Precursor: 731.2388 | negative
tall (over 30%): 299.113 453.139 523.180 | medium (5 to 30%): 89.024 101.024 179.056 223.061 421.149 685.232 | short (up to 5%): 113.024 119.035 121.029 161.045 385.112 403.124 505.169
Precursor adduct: [M+HCOO]-. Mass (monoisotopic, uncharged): 686.2422. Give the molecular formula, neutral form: C31H42O17. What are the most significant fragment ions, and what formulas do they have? 685.232 C31H41O17-, 523.180 C25H31O12-, 453.139 C21H25O11-, 421.149 C21H25O9-, 299.113 C14H19O7-, 223.061 C11H11O5-, 179.056 C6H11O6-, 89.024 C3H5O3-. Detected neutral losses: CH2O2 (formic acid from the adduct) to 685.232. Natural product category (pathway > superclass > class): Terpenoids > Monoterpenoids. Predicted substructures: ester, phenol, alcohol, methoxy, glycoside, benzene ring. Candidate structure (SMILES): CC=C1C(OC2OC(CO)C(O)C(O)C2O)OC=C(C(=O)OC)C1CC(=O)OCC1OC(OCCc2ccc(O)cc2)C(O)C(O)C1O. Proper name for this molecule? Nuezhenide. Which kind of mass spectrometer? Orbitrap ID-X. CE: NCE 20%.
